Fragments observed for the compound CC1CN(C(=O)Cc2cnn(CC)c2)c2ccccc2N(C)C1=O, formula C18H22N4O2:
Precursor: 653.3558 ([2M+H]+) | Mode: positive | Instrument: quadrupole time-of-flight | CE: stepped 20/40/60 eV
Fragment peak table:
dominant, above 30% of base peak:
327.181
intermediate, 5-30%:
133.075	191.117	271.156	303.088
Ion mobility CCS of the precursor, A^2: 241.8
